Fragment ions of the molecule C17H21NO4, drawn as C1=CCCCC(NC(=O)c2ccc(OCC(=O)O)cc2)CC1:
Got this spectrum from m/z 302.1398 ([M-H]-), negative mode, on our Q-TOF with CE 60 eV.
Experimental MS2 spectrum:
[92.0263] 99
[93.0341] 1000
[118.0305] 81
[120.0221] 31
[136.0402] 26
[244.1331] 21
Ion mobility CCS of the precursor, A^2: 191.7
